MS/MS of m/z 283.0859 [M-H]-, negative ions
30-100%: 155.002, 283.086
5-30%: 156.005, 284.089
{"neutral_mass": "284.0928", "candidate_formulas": "C13H17ClN2O3 (+1.4 ppm), C11H19ClF2N2S (+2.2 ppm), C8H17FN4O4S (-8.0 ppm), C12H14F2N4S (+8.6 ppm); 30 CHNOPSFCl formulas within 10 ppm", "formula": "C13H17ClN2O3", "smiles": "CC(C)CC(CNC(=O)c1ccc(Cl)cn1)C(=O)O", "instrument": "Bruker timsTOF Pro 2", "collision_energy": "20 eV", "ccs": "172.4"}
